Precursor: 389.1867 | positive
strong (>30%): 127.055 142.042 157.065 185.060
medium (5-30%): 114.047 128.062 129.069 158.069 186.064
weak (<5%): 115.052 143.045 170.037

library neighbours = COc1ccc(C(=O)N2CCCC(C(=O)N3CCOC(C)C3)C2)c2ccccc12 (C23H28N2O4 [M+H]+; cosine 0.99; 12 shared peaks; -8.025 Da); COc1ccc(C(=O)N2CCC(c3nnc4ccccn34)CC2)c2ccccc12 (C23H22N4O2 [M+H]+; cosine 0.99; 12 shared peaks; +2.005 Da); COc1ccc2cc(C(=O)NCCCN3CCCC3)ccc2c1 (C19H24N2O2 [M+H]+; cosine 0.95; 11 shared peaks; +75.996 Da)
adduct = [M+H]+
candidate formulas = C24H24N2O3 (+1.9 ppm), C11H26F2N8O3S (-5.8 ppm), C17H21FN8O2 (+5.9 ppm), C14H28N8OS2 (-8.6 ppm); 96 CHNOPSFCl formulas within 10 ppm
formula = C24H24N2O3
rdbe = 14
smiles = COc1ccc(C(=O)NCC2CC(=O)N(C)C2c2ccccc2)c2ccccc12
instrument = Bruker timsTOF Pro 2
collision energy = 60 eV
ccs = 197.6
